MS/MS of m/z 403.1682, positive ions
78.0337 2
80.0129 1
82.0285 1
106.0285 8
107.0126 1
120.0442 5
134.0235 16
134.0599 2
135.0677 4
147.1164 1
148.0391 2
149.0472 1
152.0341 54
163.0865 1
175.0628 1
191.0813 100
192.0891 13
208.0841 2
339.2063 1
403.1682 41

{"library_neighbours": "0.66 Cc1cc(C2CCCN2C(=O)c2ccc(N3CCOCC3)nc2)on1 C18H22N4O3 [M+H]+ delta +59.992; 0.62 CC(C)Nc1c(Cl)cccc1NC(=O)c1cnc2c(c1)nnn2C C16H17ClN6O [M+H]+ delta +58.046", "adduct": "[M+H]+", "candidate_formulas": "C21H26N2O4S (-1.0 ppm), C16H29F2O7P (-2.4 ppm), C12H25F6N4O2P (-2.5 ppm), C13H25ClF6N4O (-2.9 ppm), C11H28Cl2N10S (+3.2 ppm); 68 CHNOPSFCl formulas within 5 ppm", "formula": "C21H26N2O4S", "fragments": "192.0891 C10H12N2O2+, 191.0813 C10H11N2O2+, 134.0235 C7H4NO2+", "groups": "lactam, aniline nitrogen, sulfonamide, benzene ring", "smiles": "Cc1c(C)c(C)c(S(=O)(=O)Nc2ccc3c(c2)C(=O)N(C)CCO3)c(C)c1C", "instrument": "Orbitrap ID-X", "collision_energy": "NCE 20/30/60 merged"}
